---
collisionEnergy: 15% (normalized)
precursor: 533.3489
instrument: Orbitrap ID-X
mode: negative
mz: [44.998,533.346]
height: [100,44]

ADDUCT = [M+HCOO]-
NEUTRAL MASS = 488.3502
CANDIDATE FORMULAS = C26H44F4N4 (+1.0 ppm), C30H48O5 (+1.1 ppm), C23H45F5N4O (-1.3 ppm); 24 CHNOPSFCl formulas within 5 ppm
FORMULA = C30H48O5
CLASS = Triterpenoids
SMILES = O1C2CC3(C)C(=C2C(C)CC1C(O)C(C)(C)O)CC(O)C1C2(C)CCC(=O)C(C)(C)C2CCC13C
NAME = alisol F
